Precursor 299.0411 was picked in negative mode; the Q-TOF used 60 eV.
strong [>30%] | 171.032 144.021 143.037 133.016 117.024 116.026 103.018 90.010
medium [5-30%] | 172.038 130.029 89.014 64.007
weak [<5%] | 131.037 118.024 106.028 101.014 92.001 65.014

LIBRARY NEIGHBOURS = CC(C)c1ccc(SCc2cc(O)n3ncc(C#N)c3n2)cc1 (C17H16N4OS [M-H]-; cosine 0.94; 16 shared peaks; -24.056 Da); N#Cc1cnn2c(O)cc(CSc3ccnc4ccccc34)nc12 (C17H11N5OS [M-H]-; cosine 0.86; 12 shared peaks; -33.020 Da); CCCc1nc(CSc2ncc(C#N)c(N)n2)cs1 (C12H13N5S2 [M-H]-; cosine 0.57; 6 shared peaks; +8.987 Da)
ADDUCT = [M-H]-
FORMULA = C14H9FN4OS
SMILES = N#Cc1cnn2c(O)cc(CSc3ccccc3F)nc12
